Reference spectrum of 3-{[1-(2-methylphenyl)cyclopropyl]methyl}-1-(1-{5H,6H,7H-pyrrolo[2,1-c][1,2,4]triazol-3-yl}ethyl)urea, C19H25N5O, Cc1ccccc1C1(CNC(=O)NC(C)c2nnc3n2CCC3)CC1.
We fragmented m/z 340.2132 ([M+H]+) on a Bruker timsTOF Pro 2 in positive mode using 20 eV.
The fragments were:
ms2 <- data.frame(mz = c(110.072, 136.088, 153.114, 179.093, 340.213),
  intensity = c(15, 11, 100, 79, 83),
  label = c("C5H8N3+", "C7H10N3+", "C7H13N4+", "C8H11N4O+", "C19H26N5O+"))
